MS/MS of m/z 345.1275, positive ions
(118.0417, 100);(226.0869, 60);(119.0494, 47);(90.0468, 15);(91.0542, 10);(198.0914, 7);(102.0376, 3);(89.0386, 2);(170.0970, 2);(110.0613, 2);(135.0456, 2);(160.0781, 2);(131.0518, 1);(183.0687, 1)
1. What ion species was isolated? [M+H]+
2. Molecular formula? C18H20N2O3S
3. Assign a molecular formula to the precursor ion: C18H21N2O3S+
4. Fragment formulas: 226.0869 C14H12NO2+, 119.0494 C8H7O+, 118.0417 C8H6O+, 91.0542 C7H7+, 90.0468 C7H6+
5. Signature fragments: 91.0542 = benzyl/tropylium
6. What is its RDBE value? 10
7. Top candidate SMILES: O(Cc1cccc(C(=O)N2CCS(=O)CC2)c1)c1ccc(C)nc1
8. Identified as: 4-(3-{[(6-methylpyridin-3-yl)oxy]methyl}benzoyl)-1lambda4-thiomorpholin-1-one
9. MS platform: Bruker timsTOF Pro 2
10. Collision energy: 40 eV
11. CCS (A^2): 172.3
